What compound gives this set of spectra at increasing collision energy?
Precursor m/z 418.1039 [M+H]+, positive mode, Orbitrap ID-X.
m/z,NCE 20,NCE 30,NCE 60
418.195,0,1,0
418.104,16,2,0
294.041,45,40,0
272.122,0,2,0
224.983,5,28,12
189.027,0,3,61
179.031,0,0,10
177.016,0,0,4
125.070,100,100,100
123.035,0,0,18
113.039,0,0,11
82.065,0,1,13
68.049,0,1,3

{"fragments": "294.041 C11H11F3NO3S+; 224.983 C7H4F3O3S+; 125.070 C6H9N2O+", "formula": "C17H18F3N3O4S", "smiles": "Cc1cc(C)nc(OC2CCN(S(=O)(=O)c3ccc(OC(F)(F)F)cc3)C2)n1"}
